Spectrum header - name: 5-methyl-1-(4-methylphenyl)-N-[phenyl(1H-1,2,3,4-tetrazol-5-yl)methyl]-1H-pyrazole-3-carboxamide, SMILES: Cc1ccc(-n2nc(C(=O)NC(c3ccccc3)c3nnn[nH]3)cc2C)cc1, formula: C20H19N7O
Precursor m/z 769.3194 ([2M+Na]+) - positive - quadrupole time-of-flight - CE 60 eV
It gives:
326.1262=100 | 327.1346=34 | 222.0743=13 | 220.0853=11 | 304.1422=4 | 77.0390=4
